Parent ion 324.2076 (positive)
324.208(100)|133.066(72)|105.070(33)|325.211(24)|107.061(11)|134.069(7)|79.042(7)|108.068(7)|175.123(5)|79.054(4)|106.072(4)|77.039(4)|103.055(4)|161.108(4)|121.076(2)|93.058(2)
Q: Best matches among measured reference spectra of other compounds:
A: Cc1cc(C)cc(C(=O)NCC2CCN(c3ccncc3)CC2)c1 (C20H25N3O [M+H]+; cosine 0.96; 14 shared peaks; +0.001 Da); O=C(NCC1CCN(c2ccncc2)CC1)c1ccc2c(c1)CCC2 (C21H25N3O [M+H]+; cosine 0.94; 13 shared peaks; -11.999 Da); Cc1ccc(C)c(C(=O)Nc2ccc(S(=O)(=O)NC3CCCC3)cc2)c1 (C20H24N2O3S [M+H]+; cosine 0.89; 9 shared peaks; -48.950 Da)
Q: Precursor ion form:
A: [M+H]+
Q: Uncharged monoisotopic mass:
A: 323.1998
Q: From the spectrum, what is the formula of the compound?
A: C20H25N3O
Q: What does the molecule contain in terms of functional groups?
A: amide, benzene ring, pyridine, piperidine
Q: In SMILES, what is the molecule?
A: c1(C)ccc(C)c(C(=O)NCC2CCN(c3ccncc3)CC2)c1
Q: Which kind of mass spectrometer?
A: Bruker timsTOF Pro 2
Q: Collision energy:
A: 20/40/60 eV combined
Q: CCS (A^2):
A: 189.5
